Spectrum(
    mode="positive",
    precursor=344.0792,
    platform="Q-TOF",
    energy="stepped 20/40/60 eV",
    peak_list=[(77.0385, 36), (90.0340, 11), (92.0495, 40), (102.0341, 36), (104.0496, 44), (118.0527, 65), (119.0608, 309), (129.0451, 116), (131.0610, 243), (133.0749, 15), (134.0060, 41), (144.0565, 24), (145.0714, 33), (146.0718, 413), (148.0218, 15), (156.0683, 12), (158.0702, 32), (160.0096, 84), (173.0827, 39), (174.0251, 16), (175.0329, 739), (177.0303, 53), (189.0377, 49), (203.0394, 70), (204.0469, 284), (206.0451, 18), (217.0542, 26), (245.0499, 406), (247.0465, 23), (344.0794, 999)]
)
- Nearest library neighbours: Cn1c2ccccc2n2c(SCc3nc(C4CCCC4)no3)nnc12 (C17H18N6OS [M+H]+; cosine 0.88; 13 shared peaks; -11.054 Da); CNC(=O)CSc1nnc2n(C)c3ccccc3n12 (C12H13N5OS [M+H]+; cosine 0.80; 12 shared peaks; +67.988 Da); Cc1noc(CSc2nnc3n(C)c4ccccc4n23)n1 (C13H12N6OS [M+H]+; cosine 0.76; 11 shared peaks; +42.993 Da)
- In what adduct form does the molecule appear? [M+H]+
- Neutral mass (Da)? 343.0715
- Molecular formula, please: C13H12F3N5OS
- Are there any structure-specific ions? 77.0385 = phenyl
- Propose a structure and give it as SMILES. Cn1c2ccccc2n2c(SCC(=O)NCC(F)(F)F)nnc12
